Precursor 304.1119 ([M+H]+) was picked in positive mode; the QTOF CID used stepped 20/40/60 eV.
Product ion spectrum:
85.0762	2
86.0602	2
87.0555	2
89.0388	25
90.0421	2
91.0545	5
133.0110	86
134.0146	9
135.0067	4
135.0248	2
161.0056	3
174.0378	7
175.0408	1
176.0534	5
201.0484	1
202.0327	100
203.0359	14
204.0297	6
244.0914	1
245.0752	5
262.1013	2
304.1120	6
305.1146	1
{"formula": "C15H17N3O2S", "smiles": "n1c(C)sc(C(=O)NCCNC(C)=O)c1-c1ccccc1"}
